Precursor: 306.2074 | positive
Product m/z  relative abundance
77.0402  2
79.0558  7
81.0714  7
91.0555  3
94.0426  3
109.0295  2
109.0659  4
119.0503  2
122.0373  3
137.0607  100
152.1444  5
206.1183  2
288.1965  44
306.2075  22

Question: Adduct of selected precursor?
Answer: [M+H]+
Question: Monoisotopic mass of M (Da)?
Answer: 305.1991
Question: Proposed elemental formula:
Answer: C18H27NO3
Question: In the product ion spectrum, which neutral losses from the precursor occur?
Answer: H2O (water) to 288.1965
Question: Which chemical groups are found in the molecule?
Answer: amide, alcohol, pyrrolidine, furan
Question: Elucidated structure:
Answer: CC(C)c1occc1C(=O)N1CCCC1C1CCCCC1O
Question: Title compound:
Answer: 2-{1-[2-(propan-2-yl)furan-3-carbonyl]pyrrolidin-2-yl}cyclohexan-1-ol
Question: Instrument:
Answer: Bruker timsTOF Pro 2
Question: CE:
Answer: 20/40/60 eV combined
Question: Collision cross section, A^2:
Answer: 173.7
